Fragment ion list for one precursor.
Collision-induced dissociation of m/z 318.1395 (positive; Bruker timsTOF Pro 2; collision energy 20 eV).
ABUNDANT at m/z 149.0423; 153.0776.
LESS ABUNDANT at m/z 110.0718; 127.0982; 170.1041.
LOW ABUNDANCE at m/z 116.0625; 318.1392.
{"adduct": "[M+H]+", "formula": "C15H19N5OS", "smiles": "C(CCNC(=O)NC1CCSc2ccccc21)c1nc[nH]n1"}
